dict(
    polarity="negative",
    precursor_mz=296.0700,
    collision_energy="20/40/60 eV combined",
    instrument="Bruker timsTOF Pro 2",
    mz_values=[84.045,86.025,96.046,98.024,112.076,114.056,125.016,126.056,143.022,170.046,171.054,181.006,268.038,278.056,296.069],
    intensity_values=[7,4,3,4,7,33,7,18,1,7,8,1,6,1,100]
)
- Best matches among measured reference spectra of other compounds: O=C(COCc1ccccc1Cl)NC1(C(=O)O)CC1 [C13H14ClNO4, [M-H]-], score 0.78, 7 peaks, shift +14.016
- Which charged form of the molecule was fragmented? [M-H]-
- Identify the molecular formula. C14H16ClNO4
- Assign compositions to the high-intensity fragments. 171.054 C7H9NO4-; 170.046 C7H8NO4-; 126.056 C6H8NO2-; 114.056 C5H8NO2-; 84.045 C4H6NO-
- Structural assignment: O=C(COCc1ccccc1Cl)NC1(C(=O)O)CCC1
